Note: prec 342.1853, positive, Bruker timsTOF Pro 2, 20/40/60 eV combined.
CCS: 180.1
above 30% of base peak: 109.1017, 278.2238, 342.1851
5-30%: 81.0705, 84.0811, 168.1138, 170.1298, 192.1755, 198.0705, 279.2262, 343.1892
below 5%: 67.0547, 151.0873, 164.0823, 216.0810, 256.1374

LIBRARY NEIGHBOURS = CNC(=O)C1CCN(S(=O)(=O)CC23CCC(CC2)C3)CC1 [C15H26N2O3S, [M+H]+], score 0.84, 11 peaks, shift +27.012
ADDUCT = [M+H]+
FORMULA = C16H27N3O3S
PRECURSOR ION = C16H28N3O3S+
FRAGMENTS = 198.0705 C8H12N3OS+; 170.1298 C8H16N3O+; 109.1017 C8H13+
SMILES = O=C1NCCN1C1CCCN(S(=O)(=O)CC23CCC(CC2)C3)C1
NAME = 1-[1-({bicyclo[2.2.1]heptan-1-yl}methanesulfonyl)piperidin-3-yl]imidazolidin-2-one
